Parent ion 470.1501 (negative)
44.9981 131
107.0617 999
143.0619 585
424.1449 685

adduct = [M+HCOO]-
formula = C21H23N5O3S
neutral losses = CH2O2 (formic acid from the adduct) to 424.1449
smiles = Cc1ccc(NC(=O)C2CCCN(S(=O)(=O)c3cnn(-c4ccccc4)c3)C2)nc1
instrument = Orbitrap ID-X
collision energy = merged NCE 15/20/60
